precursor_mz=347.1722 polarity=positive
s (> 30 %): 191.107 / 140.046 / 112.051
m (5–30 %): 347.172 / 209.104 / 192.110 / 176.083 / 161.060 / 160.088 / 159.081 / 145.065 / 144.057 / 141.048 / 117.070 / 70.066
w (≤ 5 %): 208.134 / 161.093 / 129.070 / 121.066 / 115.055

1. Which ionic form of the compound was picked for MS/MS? [M+H]+
2. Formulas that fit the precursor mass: C9H24ClFN8O3 (+1.5 ppm), C17H22N4O4 (+2.4 ppm), C9H27ClN8O2S (-4.9 ppm), C15H21F3N4O2 (+9.4 ppm); 52 CHNOPSFCl formulas within 10 ppm
3. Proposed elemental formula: C17H22N4O4
4. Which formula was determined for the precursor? C17H23N4O4+
5. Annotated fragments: 191.107 C12H15O2+; 140.046 C5H6N3O2+; 112.051 C4H6N3O+
6. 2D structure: C1(c2ccc(OC)c(OC)c2)CCCN1C(=O)Cn1cnn(C)c1=O
7. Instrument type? Bruker timsTOF Pro 2
8. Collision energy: 20/40/60 eV combined
9. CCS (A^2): 178.4
